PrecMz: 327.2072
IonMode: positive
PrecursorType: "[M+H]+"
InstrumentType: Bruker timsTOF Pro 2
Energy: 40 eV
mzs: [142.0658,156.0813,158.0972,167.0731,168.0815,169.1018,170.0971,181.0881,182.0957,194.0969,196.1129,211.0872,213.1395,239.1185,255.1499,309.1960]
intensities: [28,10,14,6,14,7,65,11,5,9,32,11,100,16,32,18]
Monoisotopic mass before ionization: 326.1994
What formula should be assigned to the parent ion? C20H27N2O2+
Interpreted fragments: 309.1960 C20H25N2O+, 255.1499 C16H19N2O+, 239.1185 C15H15N2O+, 213.1395 C14H17N2+, 196.1129 C14H14N+, 170.0971 C12H12N+, 168.0815 C12H10N+, 142.0658 C10H8N+
Propose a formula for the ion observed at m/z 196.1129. C14H14N+
Neutral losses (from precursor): H2O (water) to 309.1960
Give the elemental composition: C20H26N2O2
In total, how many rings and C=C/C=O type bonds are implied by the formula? 9
Which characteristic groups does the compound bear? amide, alcohol, benzene ring, pyridine, piperidine
Structure, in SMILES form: CC(C)C(O)CC(=O)N1CCC(c2cccc3cnccc23)CC1
